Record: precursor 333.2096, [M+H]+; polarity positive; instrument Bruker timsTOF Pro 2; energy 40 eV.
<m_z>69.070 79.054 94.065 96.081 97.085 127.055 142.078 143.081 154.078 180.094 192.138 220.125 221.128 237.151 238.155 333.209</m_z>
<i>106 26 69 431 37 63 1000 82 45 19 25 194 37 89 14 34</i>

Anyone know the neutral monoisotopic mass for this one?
332.2012
Which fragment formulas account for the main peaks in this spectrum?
220.125 C12H15FN3+; 142.078 C6H9FN3+; 96.081 C6H10N+
Formula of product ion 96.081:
C6H10N+
Give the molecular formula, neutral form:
C18H25FN4O
Calc. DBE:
8
What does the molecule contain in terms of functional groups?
amide; pyrrolidine; pyrimidine; aryl fluoride
Can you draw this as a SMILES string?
CCc1ncnc(NC23CCC2CN(C(=O)C2CCCC2)C3)c1F
Identify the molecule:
3-cyclopentanecarbonyl-N-(6-ethyl-5-fluoropyrimidin-4-yl)-3-azabicyclo[3.2.0]heptan-1-amine
